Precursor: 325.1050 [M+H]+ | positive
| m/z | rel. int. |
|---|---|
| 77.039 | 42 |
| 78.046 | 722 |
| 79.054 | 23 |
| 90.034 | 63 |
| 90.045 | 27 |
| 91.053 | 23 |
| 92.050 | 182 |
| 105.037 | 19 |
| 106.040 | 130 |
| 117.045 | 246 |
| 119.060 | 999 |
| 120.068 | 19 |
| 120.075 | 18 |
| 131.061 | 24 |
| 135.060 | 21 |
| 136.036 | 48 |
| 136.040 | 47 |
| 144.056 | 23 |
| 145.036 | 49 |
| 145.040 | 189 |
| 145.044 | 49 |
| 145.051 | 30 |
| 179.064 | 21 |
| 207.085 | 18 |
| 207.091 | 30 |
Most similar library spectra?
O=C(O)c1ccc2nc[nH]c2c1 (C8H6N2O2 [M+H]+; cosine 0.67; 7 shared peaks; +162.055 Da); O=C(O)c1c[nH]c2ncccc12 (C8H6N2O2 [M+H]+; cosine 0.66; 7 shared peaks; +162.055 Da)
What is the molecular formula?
C15H12N6O3
Hallmark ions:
91.053 = benzyl/tropylium, 77.039 = phenyl
SMILES:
O=C(NCc1ccc([N+](=O)[O-])cc1)c1cccc(-n2cnnn2)c1
Identify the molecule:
N-[(4-nitrophenyl)methyl]-3-(1H-1,2,3,4-tetrazol-1-yl)benzamide
Instrument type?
Bruker timsTOF Pro 2
Collision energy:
40 eV
Collision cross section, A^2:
185.5
